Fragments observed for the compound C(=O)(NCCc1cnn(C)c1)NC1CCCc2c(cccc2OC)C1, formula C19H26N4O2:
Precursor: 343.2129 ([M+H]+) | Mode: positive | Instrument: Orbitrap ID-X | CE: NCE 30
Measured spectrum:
109.0757	999
175.1116	833
126.1023	235
203.1178	64
153.0707	41
152.0817	37
138.1274	34
